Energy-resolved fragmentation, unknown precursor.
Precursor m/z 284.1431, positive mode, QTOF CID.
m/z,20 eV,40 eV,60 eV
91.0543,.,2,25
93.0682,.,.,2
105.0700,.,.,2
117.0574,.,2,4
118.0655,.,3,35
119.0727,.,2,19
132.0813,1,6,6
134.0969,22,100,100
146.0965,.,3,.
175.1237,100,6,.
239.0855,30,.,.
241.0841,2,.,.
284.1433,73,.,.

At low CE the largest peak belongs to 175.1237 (C11H15N2+); by high CE, 134.0969 (C9H12N+) is largest.
Adduct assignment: [M+H]+. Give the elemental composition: C13H21N3O2S. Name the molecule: N,N-dimethyl-4-(2-methylphenyl)piperazine-1-sulfonamide. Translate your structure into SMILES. Cc1ccccc1N1CCN(S(=O)(=O)N(C)C)CC1.
